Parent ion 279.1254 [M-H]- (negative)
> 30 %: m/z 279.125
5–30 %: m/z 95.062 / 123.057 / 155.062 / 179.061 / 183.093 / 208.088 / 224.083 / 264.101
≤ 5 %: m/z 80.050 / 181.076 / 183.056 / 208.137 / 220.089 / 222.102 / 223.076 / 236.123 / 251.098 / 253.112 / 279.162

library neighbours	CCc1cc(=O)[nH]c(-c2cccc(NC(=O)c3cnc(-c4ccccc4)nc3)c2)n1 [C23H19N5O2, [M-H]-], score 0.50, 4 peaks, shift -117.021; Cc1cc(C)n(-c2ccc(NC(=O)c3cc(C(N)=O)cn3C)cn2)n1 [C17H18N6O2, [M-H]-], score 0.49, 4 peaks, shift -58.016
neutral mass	280.1324
formula	C16H16N4O
fragments	264.101 C15H12N4O-; 224.083 C13H10N3O-; 208.088 C13H10N3-; 183.093 C12H11N2-; 179.061 C12H7N2-; 155.062 C10H7N2-; 123.057 C6H7N2O-; 95.062 C5H7N2-
neutral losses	CH3 (a methyl radical) to 264.101
smiles	C#CCNC(=O)NC(C)c1ccc(-c2cncnc2)cc1
instrument	Bruker timsTOF Pro 2
collision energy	20 eV
ccs	168.7
